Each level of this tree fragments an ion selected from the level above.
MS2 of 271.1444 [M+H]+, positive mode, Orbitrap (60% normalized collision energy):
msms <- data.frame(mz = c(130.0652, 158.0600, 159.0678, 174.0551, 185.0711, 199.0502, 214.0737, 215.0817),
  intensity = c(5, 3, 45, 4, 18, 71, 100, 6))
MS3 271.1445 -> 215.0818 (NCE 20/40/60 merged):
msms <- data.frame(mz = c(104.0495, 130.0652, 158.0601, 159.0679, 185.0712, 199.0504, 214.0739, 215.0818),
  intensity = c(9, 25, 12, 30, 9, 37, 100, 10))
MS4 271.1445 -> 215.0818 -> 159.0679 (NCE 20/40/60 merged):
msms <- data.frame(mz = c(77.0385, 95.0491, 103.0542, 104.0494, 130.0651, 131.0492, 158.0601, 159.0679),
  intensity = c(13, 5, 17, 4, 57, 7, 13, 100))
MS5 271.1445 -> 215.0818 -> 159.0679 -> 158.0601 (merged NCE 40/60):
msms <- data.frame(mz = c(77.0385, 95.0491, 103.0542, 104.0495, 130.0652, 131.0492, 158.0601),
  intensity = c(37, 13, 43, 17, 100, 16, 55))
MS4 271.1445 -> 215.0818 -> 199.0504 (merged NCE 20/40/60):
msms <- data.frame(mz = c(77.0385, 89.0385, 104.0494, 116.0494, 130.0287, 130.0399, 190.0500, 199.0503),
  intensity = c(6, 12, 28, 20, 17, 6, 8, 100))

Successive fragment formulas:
C16H19N2O2+ -(C4H8)-> C12H11N2O2+ -(C2H2NO)-> C10H9NO+ -(H)-> C10H8NO+
C16H19N2O2+ -(C4H8)-> C12H11N2O2+ -(CH4)-> C11H7N2O2+
{"formula": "C16H18N2O2", "class": "Quinolines and derivatives / Pyrroloquinolines", "np_class": "Alkaloids / Anthranilic acid alkaloids / Acridone alkaloids", "smiles": "CCC(C)C1NC(=O)c2c1n(C)c1ccccc1c2=O", "name": "Quinolactacin A"}
